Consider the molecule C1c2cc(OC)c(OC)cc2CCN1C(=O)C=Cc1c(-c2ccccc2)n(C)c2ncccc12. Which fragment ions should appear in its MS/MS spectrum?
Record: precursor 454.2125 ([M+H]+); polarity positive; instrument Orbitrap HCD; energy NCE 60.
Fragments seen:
(192.102;4) C11H14NO2+
(218.084;37) C15H10N2+
(219.092;6) C15H11N2+
(233.108;31) C16H13N2+
(235.123;9) C16H15N2+
(246.079;6) C16H10N2O+
(261.103;100) C17H13N2O+
(263.118;14) C17H15N2O+
